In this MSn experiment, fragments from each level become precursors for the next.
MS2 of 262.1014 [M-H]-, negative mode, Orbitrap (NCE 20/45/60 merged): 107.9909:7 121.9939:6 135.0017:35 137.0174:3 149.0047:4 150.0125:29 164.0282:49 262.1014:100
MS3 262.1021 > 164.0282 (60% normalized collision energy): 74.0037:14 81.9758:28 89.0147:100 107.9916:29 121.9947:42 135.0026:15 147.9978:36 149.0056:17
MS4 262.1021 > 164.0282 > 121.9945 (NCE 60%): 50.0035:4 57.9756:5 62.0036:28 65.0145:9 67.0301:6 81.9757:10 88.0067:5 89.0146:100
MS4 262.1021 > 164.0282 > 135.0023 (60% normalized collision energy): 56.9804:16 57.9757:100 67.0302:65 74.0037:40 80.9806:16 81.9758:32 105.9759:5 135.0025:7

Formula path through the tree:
C13H16N3OS- -(C6H10O)-> C7H6N3S- -(C2H4N)-> C5H2N2S-
C13H16N3OS- -(C6H10O)-> C7H6N3S- -(CH3N)-> C6H3N2S-
FORMULA: C13H17N3OS
SMILES: OC1(CNc2ncnc3sccc23)CCCCC1
